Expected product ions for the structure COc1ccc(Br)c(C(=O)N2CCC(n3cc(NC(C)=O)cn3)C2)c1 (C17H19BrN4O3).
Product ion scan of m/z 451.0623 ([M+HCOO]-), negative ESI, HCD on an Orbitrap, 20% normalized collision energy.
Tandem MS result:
medium (5-30%): 304.9554
large (>30%): 44.9976, 405.0567
